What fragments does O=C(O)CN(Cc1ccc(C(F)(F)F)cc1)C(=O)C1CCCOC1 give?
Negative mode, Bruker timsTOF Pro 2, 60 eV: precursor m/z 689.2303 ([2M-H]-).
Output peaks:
x=159.0428, int=100, ion=C8H6F3-
x=232.0591, int=20, ion=C10H9F3NO2-
x=214.0488, int=9, ion=C10H7F3NO-
x=282.1116, int=5, ion=C15H15F3NO-
x=140.0710, int=4, ion=C7H10NO2-
CCS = 256.2
